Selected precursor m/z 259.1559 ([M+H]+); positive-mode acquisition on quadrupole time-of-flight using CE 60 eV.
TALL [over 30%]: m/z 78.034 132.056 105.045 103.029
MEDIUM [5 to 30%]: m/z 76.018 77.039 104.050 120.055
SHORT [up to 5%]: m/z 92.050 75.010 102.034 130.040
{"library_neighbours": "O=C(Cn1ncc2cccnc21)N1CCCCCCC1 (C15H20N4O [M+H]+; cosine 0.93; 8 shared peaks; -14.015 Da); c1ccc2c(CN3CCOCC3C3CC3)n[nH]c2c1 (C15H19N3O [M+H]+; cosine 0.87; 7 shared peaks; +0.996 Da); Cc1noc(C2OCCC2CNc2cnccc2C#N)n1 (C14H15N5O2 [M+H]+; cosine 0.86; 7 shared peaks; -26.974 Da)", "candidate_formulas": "C14H18N4O (+2.2 ppm), C11H19FN4O2 (-2.2 ppm), C8H20F2N4O3 (-6.7 ppm), C9H18F4N4 (+7.2 ppm); 10 CHNOPSFCl formulas within 10 ppm", "formula": "C14H18N4O", "name": "N-[(3-methylcyclobutyl)methyl]-2-{1H-pyrazolo[3,4-b]pyridin-1-yl}acetamide", "smiles": "CC1CC(CNC(=O)Cn2ncc3cccnc32)C1"}
